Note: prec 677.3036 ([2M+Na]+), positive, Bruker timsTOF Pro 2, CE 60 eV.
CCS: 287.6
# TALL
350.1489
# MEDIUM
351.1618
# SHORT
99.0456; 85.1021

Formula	C18H21N3O3
Precursor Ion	C36H42N6NaO6+
Smiles	COC(=O)C1CCC(NC(=O)c2cn(-c3ccccc3)cn2)CC1
Name	methyl (1r,4r)-4-(1-phenyl-1H-imidazole-4-amido)cyclohexane-1-carboxylate
